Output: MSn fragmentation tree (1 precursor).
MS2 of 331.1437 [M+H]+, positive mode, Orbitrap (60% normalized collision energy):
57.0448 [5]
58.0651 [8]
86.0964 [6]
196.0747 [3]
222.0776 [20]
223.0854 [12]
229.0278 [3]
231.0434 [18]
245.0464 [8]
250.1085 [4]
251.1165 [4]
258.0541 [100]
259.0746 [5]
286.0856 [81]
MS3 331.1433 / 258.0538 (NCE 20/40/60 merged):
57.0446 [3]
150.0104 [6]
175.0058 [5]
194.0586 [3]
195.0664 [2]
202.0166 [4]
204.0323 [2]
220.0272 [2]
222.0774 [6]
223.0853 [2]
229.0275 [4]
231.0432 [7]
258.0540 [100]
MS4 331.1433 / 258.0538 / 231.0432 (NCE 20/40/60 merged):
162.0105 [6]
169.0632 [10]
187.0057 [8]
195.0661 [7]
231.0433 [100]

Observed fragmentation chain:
C16H20ClN6+, minus C4H11N gives C12H9ClN5+, minus CHN gives C11H8ClN4+
- Neutral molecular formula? C16H19ClN6
- What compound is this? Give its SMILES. CN(C)CCCNc1ncnc2c1cnn2-c1ccc(Cl)cc1
